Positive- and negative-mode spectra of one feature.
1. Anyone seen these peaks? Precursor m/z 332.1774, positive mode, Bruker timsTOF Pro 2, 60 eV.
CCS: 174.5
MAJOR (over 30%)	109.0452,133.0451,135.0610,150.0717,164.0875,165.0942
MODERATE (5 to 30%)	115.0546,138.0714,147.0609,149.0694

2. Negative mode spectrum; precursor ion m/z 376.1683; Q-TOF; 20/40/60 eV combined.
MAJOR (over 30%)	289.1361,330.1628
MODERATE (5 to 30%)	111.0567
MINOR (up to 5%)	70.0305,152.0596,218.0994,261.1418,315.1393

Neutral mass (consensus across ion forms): 331.1701 from 332.1774 as [M+H]+; 331.1701 from 376.1683 as [M+HCOO]-
Chemical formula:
C18H22FN3O2
Give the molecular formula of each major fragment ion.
from the [M+H]+ precursor, 165.0942 C10H12FN+; 164.0875 C10H11FN+; 147.0609 C10H8F+; 135.0610 C9H8F+; 109.0452 C7H6F+
Resolved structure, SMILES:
Cc1noc(C)c1NC(=O)NC1(C(C)(C)c2ccc(F)cc2)CC1
